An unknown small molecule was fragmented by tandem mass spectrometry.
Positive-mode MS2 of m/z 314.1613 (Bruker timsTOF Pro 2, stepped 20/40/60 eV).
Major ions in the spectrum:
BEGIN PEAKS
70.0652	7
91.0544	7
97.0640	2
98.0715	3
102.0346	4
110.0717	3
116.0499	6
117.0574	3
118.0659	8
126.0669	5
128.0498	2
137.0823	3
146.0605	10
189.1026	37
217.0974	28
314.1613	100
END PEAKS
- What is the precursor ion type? [M+H]+
- Neutral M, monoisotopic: 313.1539
- Ion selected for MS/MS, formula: C16H20N5O2+
- Exercise: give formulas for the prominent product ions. 217.0974 C12H13N2O2+, 189.1026 C11H13N2O+, 146.0605 C9H8NO+
- m/z 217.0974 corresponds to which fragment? C12H13N2O2+
- What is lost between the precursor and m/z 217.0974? C4H7N3
- Composition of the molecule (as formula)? C16H19N5O2
- Compute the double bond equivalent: 10
- Substructures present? tertiary amine; nitrile; benzene ring; morpholine
- Candidate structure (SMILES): Cc1n[nH]c(C2CN(CCOc3cccc(C#N)c3)CCO2)n1
